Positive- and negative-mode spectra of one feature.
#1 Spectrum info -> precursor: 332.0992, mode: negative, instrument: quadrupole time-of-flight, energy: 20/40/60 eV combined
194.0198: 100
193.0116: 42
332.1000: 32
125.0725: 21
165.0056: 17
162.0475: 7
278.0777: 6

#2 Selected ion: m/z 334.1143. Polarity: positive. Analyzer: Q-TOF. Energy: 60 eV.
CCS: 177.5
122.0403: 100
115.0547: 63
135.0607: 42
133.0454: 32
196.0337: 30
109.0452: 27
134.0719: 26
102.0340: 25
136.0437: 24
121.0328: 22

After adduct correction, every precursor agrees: 333.1065 from 332.0992 as [M-H]-, 333.1070 from 334.1143 as [M+H]+.
1. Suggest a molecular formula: C15H16FN5OS
2. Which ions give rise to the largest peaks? from the [M+H]+ precursor, 196.0337 C8H7FN3S+, 109.0452 C7H6F+
3. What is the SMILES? c1cccc(-c2nnc(SCc3noc(C(C)(C)C)n3)[nH]2)c1F
